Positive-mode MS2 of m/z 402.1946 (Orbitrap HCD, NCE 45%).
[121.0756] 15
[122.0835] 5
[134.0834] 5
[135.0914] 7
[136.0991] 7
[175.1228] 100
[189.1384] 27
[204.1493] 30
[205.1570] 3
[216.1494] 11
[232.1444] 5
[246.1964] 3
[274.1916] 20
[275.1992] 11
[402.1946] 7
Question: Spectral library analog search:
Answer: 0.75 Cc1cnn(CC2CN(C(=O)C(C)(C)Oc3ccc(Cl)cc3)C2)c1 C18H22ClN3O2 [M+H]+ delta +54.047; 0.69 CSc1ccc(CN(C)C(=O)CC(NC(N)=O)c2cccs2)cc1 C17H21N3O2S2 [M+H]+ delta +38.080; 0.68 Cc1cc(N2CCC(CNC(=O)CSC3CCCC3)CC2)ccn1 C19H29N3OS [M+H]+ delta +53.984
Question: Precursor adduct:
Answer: [M+H]+
Question: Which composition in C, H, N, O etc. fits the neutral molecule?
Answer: C22H28ClN3O2
Question: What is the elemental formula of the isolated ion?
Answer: C22H29ClN3O2+
Question: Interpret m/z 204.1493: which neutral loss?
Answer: C10H11ClO2
Question: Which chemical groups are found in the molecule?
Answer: amide, benzene ring, pyridine, piperidine, aryl chloride
Question: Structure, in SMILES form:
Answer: Cc1cc(N2CCC(CNC(=O)C(C)(C)Oc3ccc(Cl)cc3)CC2)ccn1
